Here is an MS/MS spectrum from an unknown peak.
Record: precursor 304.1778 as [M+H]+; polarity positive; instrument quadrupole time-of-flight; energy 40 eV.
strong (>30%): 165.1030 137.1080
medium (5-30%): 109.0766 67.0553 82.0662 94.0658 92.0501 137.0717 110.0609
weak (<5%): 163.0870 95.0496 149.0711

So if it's [M+H]+, the molecule itself is 304.1778 - 1.0073 = 303.1705 Da.
Elemental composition C15H21N5O2 (+3.3 ppm, RDBE 8), picked from 16 formulas within 10 ppm.
Breaking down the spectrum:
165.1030 C9H13N2O+, loss of C6H9N3O
137.1080 C8H13N2+, loss of C7H9N3O2
109.0766 C6H9N2+, loss of C9H13N3O2
82.0662 C5H8N+, loss of C10H14N4O2
67.0553 C5H7+, loss of C10H15N5O2
Observed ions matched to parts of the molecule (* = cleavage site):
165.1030 *Cc1c(CC)c(CC)n[nH]c1=O
The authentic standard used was N-[(5,6-diethyl-3-oxo-2,3-dihydropyridazin-4-yl)methyl]-1,2-diazaspiro[2.4]hept-1-ene-5-carboxamide, C15H21N5O2, SMILES CCc1n[nH]c(=O)c(CNC(=O)C2CCC3(C2)N=N3)c1CC.
